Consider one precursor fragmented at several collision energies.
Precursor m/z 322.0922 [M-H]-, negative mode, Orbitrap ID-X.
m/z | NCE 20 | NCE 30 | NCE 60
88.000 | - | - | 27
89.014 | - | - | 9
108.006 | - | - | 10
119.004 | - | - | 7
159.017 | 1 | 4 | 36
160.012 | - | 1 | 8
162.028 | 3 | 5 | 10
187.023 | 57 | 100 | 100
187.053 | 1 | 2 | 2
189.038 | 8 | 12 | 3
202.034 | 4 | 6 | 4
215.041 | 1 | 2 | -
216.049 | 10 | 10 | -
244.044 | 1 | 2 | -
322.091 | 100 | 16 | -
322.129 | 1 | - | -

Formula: C14H12F3N5O
Smiles: OC(CNc1ccc2nnc(C(F)(F)F)n2n1)c1ccccc1
Name: 1-phenyl-2-{[3-(trifluoromethyl)-[1,2,4]triazolo[4,3-b]pyridazin-6-yl]amino}ethan-1-ol
